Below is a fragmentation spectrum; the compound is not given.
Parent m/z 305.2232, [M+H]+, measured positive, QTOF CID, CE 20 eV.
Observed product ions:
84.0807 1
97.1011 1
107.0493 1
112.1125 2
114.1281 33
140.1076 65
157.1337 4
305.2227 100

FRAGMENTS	157.1337 C8H17N2O+, 140.1076 C8H14NO+, 114.1281 C7H16N+
FORMULA	C18H28N2O2
SMILES	CC(CCc1ccc(O)cc1)NC(=O)N1CCCCCCC1
NAME	N-[4-(4-hydroxyphenyl)butan-2-yl]azocane-1-carboxamide
